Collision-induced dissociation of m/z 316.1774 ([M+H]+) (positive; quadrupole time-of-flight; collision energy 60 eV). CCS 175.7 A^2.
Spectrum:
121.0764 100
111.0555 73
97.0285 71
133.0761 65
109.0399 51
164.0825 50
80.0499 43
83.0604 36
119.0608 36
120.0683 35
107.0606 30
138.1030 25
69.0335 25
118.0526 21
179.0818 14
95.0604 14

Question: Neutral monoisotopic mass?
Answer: 315.1695
Question: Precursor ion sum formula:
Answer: C16H22N5O2+
Question: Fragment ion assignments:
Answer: 164.0825 C8H10N3O+, 133.0761 C8H9N2+, 121.0764 C7H9N2+, 111.0555 C5H7N2O+, 109.0399 C5H5N2O+, 97.0285 C5H5O2+, 83.0604 C4H7N2+, 80.0499 C5H6N+
Question: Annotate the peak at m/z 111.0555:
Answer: C5H7N2O+
Question: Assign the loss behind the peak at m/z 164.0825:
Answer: C8H12N2O
Question: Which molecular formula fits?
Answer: C16H21N5O2
Question: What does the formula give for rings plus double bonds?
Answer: 9
Question: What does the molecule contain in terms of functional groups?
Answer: amide, imidazole, pyrimidine
Question: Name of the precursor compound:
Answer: (2R,3R)-N-(6-ethyl-2-methylpyrimidin-4-yl)-2-(1-methyl-1H-imidazol-2-yl)oxolane-3-carboxamide
Question: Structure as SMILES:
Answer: n1c(CC)cc(NC(=O)C2CCOC2c2nccn2C)nc1C
